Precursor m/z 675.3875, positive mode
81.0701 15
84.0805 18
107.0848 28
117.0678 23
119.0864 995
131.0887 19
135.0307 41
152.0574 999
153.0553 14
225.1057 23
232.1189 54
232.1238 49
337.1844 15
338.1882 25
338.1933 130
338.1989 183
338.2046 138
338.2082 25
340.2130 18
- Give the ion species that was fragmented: [2M+H]+
- State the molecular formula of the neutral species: C19H23N5O
- Top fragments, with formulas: 338.1989 C19H24N5O+, 232.1189 C11H14N5O+, 152.0574 C5H6N5O+, 135.0307 C5H3N4O+, 119.0864 C9H11+
- Any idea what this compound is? 6-({[1-(2,4-dimethylphenyl)cyclopentyl]methyl}amino)-1H,4H,7H-pyrazolo[3,4-d]pyrimidin-4-one
- Resolved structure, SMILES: Cc1ccc(C2(CNc3nc4[nH]ncc4c(=O)[nH]3)CCCC2)c(C)c1
- Instrument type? Bruker timsTOF Pro 2
- Which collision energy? 60 eV
- Collision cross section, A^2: 260.0
